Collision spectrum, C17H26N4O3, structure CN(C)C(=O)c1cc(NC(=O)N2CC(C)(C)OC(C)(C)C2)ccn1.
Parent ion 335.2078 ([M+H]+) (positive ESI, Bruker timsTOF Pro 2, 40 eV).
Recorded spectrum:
- dominant [30-100%]: 119.024 [C6H3N2O+], 147.019 [C7H3N2O2+], 192.077 [C9H10N3O2+]
- intermediate [5-30%]: 126.128 [C8H16N+]
- minor [0-5%]: 73.065 [C4H9O+], 137.035, 152.107 [C9H14NO+], 244.145 [C14H18N3O+]
